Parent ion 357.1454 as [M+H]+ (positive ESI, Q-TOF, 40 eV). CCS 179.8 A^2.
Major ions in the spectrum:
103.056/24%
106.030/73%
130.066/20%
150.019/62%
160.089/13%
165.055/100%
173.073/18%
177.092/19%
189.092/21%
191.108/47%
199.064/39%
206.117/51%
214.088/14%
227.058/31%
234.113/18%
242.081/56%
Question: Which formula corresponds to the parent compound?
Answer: C19H20N2O5
Question: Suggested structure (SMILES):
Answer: c1(C2CCCN2C(=O)c2ccc(C(=O)O)nc2)ccc(OC)cc1OC
